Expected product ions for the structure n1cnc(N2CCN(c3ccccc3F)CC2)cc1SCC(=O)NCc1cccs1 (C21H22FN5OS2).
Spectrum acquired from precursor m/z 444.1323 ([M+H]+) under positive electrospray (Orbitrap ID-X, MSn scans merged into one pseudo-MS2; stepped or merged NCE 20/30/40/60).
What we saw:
m/z 331.1022 / 100 <C16H16FN4OS+>, 303.1076 / 26 <C15H16FN4S+>, 97.0105 / 26 <C5H5S+>, 444.1318 / 25 <C21H23FN5OS2+>, 166.0434 / 14 <C7H8N3S+>, 230.1090 / 6, 122.0400 / 4 <C7H5FN+>, 107.0603 / 3, 53.0386 / 3 <C4H5+>, 150.0713 / 2 <C9H9FN+>, 162.0713 / 2 <C10H9FN+>, 153.0117 / 2 <C6H5N2OS+>.
